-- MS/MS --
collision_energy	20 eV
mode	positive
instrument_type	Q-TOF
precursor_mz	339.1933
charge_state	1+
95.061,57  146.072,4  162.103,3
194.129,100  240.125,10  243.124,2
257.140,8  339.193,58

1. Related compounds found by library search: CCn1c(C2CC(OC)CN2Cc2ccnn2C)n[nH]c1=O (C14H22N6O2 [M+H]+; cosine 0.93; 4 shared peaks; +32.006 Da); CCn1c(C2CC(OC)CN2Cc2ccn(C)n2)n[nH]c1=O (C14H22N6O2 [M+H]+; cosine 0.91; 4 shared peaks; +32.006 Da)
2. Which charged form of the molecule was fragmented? [M+H]+
3. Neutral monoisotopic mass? 338.1855
4. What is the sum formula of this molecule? C18H22N6O
5. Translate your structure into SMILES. COC1CC(c2nc(-c3cccnc3)c[nH]2)N(Cc2cnn(C)c2)C1
